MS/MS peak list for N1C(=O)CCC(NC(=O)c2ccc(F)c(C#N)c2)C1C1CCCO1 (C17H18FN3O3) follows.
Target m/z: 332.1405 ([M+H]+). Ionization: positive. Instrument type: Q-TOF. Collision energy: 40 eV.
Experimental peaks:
79.055|0.043, 84.045|0.044 C4H6NO+, 95.086|0.055 C7H11+, 105.071|0.039, 108.081|0.062, 120.025|0.097 C7H3FN+, 122.097|0.039 C8H12N+, 123.081|0.159 C8H11O+, 126.092|0.066 C7H12NO+, 148.020|1.000 C8H3FNO+, 150.092|0.061 C9H12NO+, 151.076|0.042
Collision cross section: 187.2
